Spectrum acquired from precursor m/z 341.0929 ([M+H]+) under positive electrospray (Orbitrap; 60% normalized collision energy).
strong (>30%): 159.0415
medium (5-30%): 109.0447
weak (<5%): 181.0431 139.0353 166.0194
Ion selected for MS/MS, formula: C16H16F3N2OS+. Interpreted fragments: 159.0415 C8H6F3+; 109.0447 C7H6F+. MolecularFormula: C16H15F3N2OS. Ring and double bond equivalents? 9. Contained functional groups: thioether; benzene ring; pyrimidine; trifluoromethyl. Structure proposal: O=c1nc(SCc2ccc(C(F)(F)F)cc2)c2c([nH]1)CCCC2.
